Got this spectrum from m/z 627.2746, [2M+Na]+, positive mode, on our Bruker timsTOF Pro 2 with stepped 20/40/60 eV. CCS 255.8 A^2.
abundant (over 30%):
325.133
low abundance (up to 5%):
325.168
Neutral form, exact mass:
302.1431
Elemental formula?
C17H19FN2O2
